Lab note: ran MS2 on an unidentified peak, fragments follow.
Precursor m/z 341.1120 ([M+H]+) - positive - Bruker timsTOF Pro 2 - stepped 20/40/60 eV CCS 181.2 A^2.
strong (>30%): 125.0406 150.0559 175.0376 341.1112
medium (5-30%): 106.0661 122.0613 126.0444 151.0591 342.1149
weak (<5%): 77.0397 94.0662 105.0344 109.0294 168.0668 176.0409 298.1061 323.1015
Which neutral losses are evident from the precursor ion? H2O (water) to 323.1015. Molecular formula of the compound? C16H15F3N2O3. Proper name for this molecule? N-{[4-(difluoromethoxy)-3-fluorophenyl]methyl}-1,6-dimethyl-4-oxo-1,4-dihydropyridine-3-carboxamide. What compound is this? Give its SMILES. Cc1cc(=O)c(C(=O)NCc2ccc(OC(F)F)c(F)c2)cn1C.
